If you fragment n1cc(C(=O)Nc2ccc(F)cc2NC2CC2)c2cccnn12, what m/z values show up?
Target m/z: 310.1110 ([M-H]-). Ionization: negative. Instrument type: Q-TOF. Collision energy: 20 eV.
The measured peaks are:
# big peaks (above 30% of base peak)
118.0412 [C6H4N3-] 310.1110 [C16H13FN5O-]
# mid-size peaks (5-30%)
151.0314 [C7H4FN2O-] 163.0680 [C9H8FN2-] 191.0624 [C10H8FN2O-] 292.1002 [C16H11FN5-]
# small peaks (below 5%)
135.0361 [C7H4FN2-] 150.0244 251.0600 263.0603 265.0887
CCS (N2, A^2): 173.8
